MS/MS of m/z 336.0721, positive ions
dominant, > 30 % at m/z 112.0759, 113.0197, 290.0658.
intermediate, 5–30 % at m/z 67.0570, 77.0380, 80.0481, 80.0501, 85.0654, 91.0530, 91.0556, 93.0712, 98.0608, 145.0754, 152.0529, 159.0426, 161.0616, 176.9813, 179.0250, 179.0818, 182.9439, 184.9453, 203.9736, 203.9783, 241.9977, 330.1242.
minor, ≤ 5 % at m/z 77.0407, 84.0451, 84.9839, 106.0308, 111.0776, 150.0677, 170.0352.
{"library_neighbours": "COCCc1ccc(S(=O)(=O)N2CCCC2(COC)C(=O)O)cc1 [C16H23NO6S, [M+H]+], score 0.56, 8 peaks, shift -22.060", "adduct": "[M+H]+", "formula": "C13H15F2NO5S", "precursor_ion": "C13H16F2NO5S+", "fragments": "290.0658 C12H14F2NO3S+, 176.9813 C6H3F2O2S+, 113.0197 C6H3F2+, 112.0759 C6H10NO+, 98.0608 C5H8NO+, 85.0654 C5H9O+, 80.0481 C5H6N+, 77.0380 C6H5+", "neutral_losses": "CH2O2 (formic acid (or H2O + CO)) to 290.0658", "diagnostic_ions": "77.0380 = phenyl", "smiles": "Fc1cccc(S(=O)(=O)N2CCCC2(COC)C(=O)O)c1F", "instrument": "Bruker timsTOF Pro 2", "collision_energy": "stepped 20/40/60 eV", "ccs": "173.2"}
